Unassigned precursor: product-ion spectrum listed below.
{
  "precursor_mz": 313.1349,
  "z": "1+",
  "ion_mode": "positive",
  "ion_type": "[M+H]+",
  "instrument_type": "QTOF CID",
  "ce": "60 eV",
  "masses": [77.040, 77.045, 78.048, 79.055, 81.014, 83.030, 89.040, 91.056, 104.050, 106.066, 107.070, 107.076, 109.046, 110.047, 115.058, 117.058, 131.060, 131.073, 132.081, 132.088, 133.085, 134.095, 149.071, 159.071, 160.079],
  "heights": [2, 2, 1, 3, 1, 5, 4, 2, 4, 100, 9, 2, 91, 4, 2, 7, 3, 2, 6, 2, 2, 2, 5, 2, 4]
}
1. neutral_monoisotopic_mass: 312.1274
2. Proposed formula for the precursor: C18H18FN2O2+
3. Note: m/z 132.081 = C9H10N+
4. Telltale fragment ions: 109.046 = fluorobenzyl
5. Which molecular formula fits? C18H17FN2O2
6. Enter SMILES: NC(=O)c1cccc2c1CCCN2C(=O)Cc1ccccc1F
7. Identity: 1-[2-(2-fluorophenyl)acetyl]-1,2,3,4-tetrahydroquinoline-5-carboxamide
